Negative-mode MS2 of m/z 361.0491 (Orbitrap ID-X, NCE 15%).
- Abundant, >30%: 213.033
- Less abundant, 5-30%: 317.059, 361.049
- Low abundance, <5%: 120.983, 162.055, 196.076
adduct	[M-H]-
candidate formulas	C10H12F5N4O3P (-0.9 ppm), C16H14N2O6S (-2.4 ppm), C12H7F5N6O2 (+3.6 ppm), C10H19ClN2O8S (+3.6 ppm); 78 CHNOPSFCl formulas within 5 ppm
formula	C16H14N2O6S
smiles	CC(=O)NS(=O)(=O)c1ccc(NC(=O)c2ccccc2C(=O)O)cc1
name	Phthalylsulfacetamide
